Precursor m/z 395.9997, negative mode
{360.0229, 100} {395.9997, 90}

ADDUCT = [M+Cl]-
FORMULA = C17H16BrNO3
SMILES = O=C(NCC1(O)CCOc2ccccc21)c1cccc(Br)c1
INSTRUMENT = Orbitrap ID-X
COLLISION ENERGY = 15% (normalized)
